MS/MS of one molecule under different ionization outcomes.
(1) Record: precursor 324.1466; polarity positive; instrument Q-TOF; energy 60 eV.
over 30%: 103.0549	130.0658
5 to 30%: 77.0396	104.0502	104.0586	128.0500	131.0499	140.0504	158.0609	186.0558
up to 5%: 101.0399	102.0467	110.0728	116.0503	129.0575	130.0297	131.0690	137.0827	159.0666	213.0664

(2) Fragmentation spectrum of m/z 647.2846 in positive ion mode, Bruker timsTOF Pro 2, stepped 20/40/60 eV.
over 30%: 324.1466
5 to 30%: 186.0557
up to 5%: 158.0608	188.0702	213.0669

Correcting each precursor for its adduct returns 323.1393 from 324.1466 as [M+H]+; 323.1387 from 647.2846 as [2M+H]+.
FORMULA: C17H17N5O2
FRAGMENTS: from the [2M+H]+ precursor, 324.1466 C17H18N5O2+; 186.0557 C11H8NO2+
SMILES: Cc1nc(-c2ccco2)ccc1C(=O)N1CCn2c(C)nnc2C1
